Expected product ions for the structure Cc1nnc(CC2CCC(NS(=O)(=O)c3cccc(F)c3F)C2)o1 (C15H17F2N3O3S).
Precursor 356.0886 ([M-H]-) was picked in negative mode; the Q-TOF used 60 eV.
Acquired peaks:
strong (>30%): 113.0213 [C6H3F2-]
medium (5-30%): 93.0141 [C6H2F-] 128.0319 158.9924 [C6H4FO2S-]
weak (<5%): 176.9832 [C6H3F2O2S-] 77.9645 [NO2S-] 73.0059
